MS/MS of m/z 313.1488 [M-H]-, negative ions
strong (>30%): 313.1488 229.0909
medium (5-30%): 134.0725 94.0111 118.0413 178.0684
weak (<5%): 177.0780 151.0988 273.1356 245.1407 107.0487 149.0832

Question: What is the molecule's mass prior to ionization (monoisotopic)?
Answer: 314.1554
Question: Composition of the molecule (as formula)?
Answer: C14H20F2N4O2
Question: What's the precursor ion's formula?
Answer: C14H19F2N4O2-
Question: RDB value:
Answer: 6
Question: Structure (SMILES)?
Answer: O=C(N1CCCCC1c1nc[nH]n1)C(F)(F)C1(O)CCCC1
Question: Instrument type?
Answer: Bruker timsTOF Pro 2
Question: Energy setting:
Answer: stepped 20/40/60 eV
Question: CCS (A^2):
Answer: 166.2
